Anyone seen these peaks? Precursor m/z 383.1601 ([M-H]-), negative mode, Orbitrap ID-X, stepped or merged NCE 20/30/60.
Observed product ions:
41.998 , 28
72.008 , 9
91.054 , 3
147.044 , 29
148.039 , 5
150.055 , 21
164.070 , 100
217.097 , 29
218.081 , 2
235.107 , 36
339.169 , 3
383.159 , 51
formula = C21H24N2O5
smiles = COc1ccc(C(=O)NCCCC(=O)NC(Cc2ccccc2)C(=O)O)cc1
